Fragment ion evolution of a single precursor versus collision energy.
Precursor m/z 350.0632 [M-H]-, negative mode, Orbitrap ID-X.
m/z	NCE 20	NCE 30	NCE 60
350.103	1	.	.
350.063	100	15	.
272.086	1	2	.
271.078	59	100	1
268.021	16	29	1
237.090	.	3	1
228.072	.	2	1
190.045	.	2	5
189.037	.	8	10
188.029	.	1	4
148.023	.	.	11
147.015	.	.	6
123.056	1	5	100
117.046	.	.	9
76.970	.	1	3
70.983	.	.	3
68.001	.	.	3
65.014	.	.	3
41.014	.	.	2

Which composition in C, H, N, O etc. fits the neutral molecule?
C15H17N3O3S2
Annotated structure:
C=CCCC(=O)Nc1nc(-c2ccc(NS(C)(=O)=O)cc2)cs1
